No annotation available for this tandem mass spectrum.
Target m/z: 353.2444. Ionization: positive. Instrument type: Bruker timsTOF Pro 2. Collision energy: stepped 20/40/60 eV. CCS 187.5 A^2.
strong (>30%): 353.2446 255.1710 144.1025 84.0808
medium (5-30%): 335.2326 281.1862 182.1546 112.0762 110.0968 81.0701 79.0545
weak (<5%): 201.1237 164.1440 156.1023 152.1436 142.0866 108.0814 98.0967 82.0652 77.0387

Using [M+H]+, the arithmetic 353.2444 - 1.0073 gives 352.2371 Da for M.
Accurate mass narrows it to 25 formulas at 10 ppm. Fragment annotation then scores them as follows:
C12H32N8O2S +0.7 ppm, 81%
C19H32N2O4 +2.6 ppm, 100%
C17H34F2N2OS +3.2 ppm, 77%
C13H33N6O3P +5.5 ppm, 78%
C12H29FN8O3 +7.0 ppm, 93%
Best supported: C19H32N2O4, mass error +2.6 ppm, RDBE 5.
Annotated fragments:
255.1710 C13H23N2O3+, loss of C6H10O
182.1546 C11H20NO+, loss of C8H13NO3
144.1025 C7H14NO2+, loss of C12H19NO2
110.0968 C7H12N+, loss of C12H21NO4
84.0808 C5H10N+, loss of C14H23NO4; tetrahydropyridinium (piperidine type)
Fragment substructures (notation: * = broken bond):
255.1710 *N(CC(=O)N1CCC(C(=O)OC)CC1)CC(*)(C)C
182.1546 *CN1CC(C)(C)OC2(CCCC2)C1
144.1025 *N1CCC(C(=O)OC)CC1
84.0808 *C1CCN(*)CC1
Confirmed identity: methyl 1-(2-{7,7-dimethyl-6-oxa-9-azaspiro[4.5]decan-9-yl}acetyl)piperidine-4-carboxylate, C19H32N2O4, C1N(CC(=O)N2CCC(C(=O)OC)CC2)CC2(CCCC2)OC1(C)C
